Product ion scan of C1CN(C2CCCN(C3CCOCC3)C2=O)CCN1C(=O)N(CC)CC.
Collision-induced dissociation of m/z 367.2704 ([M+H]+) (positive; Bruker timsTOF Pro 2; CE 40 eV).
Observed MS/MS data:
72.0445 <0.43> [C3H6NO+]
100.0759 <0.94> [C5H10NO+]
110.0968 <0.08> [C7H12N+]
113.0713 <0.07> [C5H9N2O+]
143.1184 <0.07> [C7H15N2O+]
152.1078 <0.07> [C9H14NO+]
154.1232 <0.71> [C9H16NO+]
165.1029 <0.07> [C9H13N2O+]
250.1552 <0.11> [C13H20N3O2+]
252.1711 <0.19> [C13H22N3O2+]
266.1862 <0.15> [C14H24N3O2+]
294.1816 <1.00> [C15H24N3O3+]
